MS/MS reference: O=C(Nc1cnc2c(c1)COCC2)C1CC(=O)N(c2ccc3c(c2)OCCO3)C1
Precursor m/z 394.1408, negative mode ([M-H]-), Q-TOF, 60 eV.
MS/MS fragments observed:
119.0503/4 [C8H7O-]; 119.0588/4; 119.0623/5 [C7H7N2-]; 122.0237/3 [C6H4NO2-]; 134.0620/10 [C8H8NO-]; 145.0415/5 [C8H5N2O-];
146.0496/6 [C8H6N2O-]; 148.0400/5 [C8H6NO2-]; 149.0730/50 [C8H9N2O-]; 155.0605/5 [C10H7N2-]; 157.0756/6; 173.0718/95 [C10H9N2O-];
203.0824/100 [C11H11N2O2-]; 204.0278/4; 232.0809/4
